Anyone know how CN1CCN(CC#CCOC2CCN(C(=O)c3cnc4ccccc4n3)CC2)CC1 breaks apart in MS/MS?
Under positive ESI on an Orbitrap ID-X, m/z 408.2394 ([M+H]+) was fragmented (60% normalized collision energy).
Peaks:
56.0491/7 [C3H6N+] 58.0648/38 [C3H8N+] 70.0647/90 [C4H8N+] 97.0757/8 [C5H9N2+] 98.0833/22 [C5H10N2+] 108.0802/9 [C7H10N+] 113.1068/29 [C6H13N2+] 129.0442/8 [C8H5N2+] 147.0548/100 166.0493/16
175.0497/17 186.0658/9 [C10H8N3O+]
